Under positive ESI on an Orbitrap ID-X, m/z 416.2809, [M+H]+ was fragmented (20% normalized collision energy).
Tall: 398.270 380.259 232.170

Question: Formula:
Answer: C25H37NO4
Question: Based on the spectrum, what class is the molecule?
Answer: Benzene and substituted derivatives / Benzyl alcohols
Question: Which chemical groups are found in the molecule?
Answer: phenol; alcohol; secondary amine; benzene ring
Question: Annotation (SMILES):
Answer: OCc1cc(C(O)CNCCCCCCOCCCCc2ccccc2)ccc1O
Question: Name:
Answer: salmeterol
